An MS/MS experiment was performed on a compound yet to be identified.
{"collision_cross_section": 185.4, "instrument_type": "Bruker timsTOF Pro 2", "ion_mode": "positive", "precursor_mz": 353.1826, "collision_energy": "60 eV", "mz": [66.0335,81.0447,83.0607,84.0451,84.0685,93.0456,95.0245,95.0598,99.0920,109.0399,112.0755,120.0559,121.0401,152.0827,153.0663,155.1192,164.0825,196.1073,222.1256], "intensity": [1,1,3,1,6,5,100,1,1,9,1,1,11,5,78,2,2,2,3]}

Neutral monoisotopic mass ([M+H]+): 353.1826 - 1.0073 = 352.1753 Da
Mass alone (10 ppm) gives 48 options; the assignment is C16H24N4O5, error +1.9 ppm, RDBE 7.
My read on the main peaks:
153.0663 C7H9N2O2+, loss of C9H16N2O3
121.0401 C6H5N2O+, loss of C10H20N2O4
109.0399 C5H5N2O+, loss of C11H20N2O4
95.0245 C4H3N2O+, loss of C12H22N2O4
84.0685 C4H8N2+, loss of C12H17N2O5
The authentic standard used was 3-{4-[1-(2-methoxyethyl)-1H-pyrazole-3-carbonyl]piperazin-1-yl}oxolane-3-carboxylic acid, C16H24N4O5, SMILES COCCn1ccc(C(=O)N2CCN(C3(C(=O)O)CCOC3)CC2)n1.
